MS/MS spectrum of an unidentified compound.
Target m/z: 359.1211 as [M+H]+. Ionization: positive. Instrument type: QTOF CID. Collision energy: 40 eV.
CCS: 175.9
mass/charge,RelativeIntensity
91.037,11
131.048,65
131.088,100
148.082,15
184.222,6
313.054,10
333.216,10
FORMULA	C16H17F3N2O4
SMILES	O=C(O)c1cccc(CCNC(=O)C2CC(=O)N(CC(F)(F)F)C2)c1
